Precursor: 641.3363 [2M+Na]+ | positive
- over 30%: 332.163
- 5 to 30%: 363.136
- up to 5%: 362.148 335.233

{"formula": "C17H24FNO3", "precursor_ion": "C34H48F2N2NaO6+", "fragments": "332.163 C17H24FNNaO3+", "instrument": "Bruker timsTOF Pro 2", "collision_energy": "stepped 20/40/60 eV", "ccs": "245.3"}
